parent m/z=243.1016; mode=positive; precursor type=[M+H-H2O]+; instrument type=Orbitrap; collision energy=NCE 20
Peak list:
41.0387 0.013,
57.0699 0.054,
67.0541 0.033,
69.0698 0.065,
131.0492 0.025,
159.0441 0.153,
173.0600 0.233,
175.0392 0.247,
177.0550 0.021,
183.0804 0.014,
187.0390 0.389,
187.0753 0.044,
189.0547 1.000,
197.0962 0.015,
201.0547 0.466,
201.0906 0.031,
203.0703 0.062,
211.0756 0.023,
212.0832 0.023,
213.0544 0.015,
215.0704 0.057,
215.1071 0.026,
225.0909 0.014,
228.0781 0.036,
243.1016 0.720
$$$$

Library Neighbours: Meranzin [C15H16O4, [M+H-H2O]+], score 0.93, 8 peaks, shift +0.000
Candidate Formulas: C15H16O4 (+0.1 ppm), C6H18FN4O4P (-0.3 ppm), C13H18F2OS (+0.9 ppm); 10 CHNOPSFCl formulas within 5 ppm
Formula: C15H16O4
Rdbe: 8
Class: Coumarins and derivatives
Np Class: Shikimates and Phenylpropanoids / Coumarins
Smiles: C=C(C)C(O)Cc1c(OC)ccc2ccc(=O)oc12
Name: Auraptenol
